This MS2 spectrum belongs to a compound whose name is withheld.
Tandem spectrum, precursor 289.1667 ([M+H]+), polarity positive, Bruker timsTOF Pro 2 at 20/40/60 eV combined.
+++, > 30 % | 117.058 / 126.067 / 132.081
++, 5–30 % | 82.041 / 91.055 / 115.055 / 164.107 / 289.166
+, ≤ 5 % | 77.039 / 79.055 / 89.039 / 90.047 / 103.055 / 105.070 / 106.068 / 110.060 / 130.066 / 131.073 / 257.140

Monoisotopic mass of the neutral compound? 288.1586
Ion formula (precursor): C15H21N4O2+
Which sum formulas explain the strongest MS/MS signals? 132.081 C9H10N+, 126.067 C5H8N3O+, 117.058 C8H7N+
Which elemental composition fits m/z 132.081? C9H10N+
Characteristic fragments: 91.055 = benzyl/tropylium; 77.039 = phenyl
Anyone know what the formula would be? C15H20N4O2
Suggested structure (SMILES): COCCc1ccccc1NCc1nnc2n1CCOC2
